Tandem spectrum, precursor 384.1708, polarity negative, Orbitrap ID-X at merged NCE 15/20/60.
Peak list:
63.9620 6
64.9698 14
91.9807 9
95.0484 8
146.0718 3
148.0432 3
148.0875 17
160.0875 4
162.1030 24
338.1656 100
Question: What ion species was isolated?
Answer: [M+HCOO]-
Question: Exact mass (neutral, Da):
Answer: 339.1729
Question: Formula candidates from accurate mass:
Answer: C15H25N5O2S (-0.9 ppm), C15H31ClNO3P (-1.2 ppm), C12H23F2N5O4 (+2.3 ppm), C17H26ClN3O2 (+3.7 ppm); 15 CHNOPSFCl formulas within 5 ppm
Question: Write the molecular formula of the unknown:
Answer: C15H25N5O2S
Question: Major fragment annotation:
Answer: 338.1656 C15H24N5O2S-, 162.1030 C9H12N3-, 148.0875 C8H10N3-, 91.9807 CH2NO2S-, 64.9698 HO2S-
Question: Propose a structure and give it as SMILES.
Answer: O=S(=O)(N1CCCCC1)N1CC(c2n[nH]c(C)n2)C(C2CC2)C1
